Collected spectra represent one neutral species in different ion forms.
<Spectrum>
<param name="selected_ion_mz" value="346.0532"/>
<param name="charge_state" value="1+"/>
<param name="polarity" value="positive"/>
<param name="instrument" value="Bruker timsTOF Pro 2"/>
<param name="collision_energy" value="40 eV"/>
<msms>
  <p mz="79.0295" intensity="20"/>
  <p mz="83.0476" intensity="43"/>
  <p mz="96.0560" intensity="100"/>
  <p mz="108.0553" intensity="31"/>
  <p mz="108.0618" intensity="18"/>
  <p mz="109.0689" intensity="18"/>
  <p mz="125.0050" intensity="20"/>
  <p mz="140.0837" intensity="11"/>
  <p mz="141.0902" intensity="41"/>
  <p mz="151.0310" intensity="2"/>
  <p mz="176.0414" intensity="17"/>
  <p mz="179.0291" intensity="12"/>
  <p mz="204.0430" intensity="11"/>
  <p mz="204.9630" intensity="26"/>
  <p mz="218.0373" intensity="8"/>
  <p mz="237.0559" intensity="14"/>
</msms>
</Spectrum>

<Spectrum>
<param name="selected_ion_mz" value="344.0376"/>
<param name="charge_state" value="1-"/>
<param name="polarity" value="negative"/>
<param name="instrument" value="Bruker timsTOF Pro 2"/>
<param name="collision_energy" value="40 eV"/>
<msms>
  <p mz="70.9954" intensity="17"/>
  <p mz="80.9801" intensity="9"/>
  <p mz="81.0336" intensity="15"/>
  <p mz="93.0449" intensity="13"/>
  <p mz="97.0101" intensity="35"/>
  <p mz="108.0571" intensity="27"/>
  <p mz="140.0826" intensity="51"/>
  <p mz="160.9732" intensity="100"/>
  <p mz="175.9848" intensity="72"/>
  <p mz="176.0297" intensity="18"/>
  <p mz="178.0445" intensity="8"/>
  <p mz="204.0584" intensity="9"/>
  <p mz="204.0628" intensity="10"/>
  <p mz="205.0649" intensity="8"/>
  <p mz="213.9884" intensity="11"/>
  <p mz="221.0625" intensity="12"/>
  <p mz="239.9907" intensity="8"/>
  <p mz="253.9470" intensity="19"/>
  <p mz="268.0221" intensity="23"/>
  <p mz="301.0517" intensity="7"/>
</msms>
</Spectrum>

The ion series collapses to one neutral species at 345.0459 from 346.0532 as [M+H]+, 345.0449 from 344.0376 as [M-H]-.
formula: C12H15N3O5S2
fragments: from the [M+H]+ precursor, 204.9630 C6H5O4S2+; 125.0050 C6H5OS+; 108.0553 C5H6N3+; 96.0560 C4H6N3+; 79.0295 C4H3N2+
smiles: COCCn1ccc(NS(=O)(=O)c2cc(C)c(C(=O)O)s2)n1
